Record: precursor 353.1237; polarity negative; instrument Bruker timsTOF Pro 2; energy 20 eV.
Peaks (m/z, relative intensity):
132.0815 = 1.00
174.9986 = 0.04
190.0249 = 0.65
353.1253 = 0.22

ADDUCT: [M-H]-
FORMULA: C16H17F3N4O2
SMILES: c1cccc(C2COCCN2C(=O)Nc2cn(C)nc2C(F)(F)F)c1
NAME: N-[1-methyl-3-(trifluoromethyl)-1H-pyrazol-4-yl]-3-phenylmorpholine-4-carboxamide
